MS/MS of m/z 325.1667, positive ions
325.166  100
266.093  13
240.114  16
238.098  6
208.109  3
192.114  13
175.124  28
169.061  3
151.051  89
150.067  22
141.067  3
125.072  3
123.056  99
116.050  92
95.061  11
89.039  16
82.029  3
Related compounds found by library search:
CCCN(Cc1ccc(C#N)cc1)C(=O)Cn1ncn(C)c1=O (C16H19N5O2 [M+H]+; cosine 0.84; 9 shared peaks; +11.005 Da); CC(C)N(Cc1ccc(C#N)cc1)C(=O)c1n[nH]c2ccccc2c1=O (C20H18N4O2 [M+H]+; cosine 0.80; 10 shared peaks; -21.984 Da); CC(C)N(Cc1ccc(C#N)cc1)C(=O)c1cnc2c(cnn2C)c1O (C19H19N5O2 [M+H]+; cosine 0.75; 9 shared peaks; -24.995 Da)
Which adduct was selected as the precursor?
[M+H]+
What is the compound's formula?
C18H20N4O2
Looking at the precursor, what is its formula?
C18H21N4O2+
Annotation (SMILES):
CCCN(Cc1ccc(C#N)cc1)C(=O)c1nc(C)c(C)[nH]c1=O
Instrument:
Bruker timsTOF Pro 2
CE:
stepped 20/40/60 eV
CCS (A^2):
182.2
